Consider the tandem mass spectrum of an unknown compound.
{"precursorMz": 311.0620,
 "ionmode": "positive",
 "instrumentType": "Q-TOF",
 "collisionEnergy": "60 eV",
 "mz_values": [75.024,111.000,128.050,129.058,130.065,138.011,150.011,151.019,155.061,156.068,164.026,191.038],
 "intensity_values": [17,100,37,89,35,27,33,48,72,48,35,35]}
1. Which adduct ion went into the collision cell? [M+H]+
2. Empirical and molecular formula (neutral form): C14H15ClN2O2S
3. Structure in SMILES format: O=S(=O)(Cc1ccn(-c2ccc(Cl)cc2)n1)CC1CC1
